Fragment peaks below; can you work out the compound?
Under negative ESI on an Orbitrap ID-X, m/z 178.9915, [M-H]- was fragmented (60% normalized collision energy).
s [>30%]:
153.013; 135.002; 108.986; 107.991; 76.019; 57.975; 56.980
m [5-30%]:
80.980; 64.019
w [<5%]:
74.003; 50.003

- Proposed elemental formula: C7H4N2O2S
- Compound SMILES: O=C(O)c1ccc2nsnc2c1
